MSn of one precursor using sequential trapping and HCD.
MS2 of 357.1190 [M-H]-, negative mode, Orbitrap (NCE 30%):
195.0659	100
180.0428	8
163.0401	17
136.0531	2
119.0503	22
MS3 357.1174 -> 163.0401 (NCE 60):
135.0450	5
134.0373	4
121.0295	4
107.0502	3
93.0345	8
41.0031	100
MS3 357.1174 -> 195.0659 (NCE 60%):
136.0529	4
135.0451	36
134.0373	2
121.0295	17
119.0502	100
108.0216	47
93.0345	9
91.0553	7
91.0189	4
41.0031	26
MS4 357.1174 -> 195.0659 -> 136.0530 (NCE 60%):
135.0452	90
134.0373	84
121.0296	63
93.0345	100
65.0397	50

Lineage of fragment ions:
C16H21O9- -(C7H14O6)-> C9H7O3-
C16H21O9- -(C6H10O5)-> C10H11O4- -(C2H3O2)-> C8H8O2-
{"formula": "C16H22O9", "class": "Organic oxygen compounds > Organooxygen compounds > Carbohydrates and carbohydrate conjugates", "smiles": "OC1C(O)C(CO)OC(Oc2cccc(CCC(=O)O)c2OC)C1O"}
